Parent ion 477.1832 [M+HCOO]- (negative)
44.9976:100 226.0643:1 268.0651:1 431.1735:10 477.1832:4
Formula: C21H28N4O4S
Smiles: COc1ccc(CC(=O)NCCCS(=O)(=O)N2CCN(c3ccccn3)CC2)cc1
Instrument: Orbitrap ID-X
Collision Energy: NCE 15
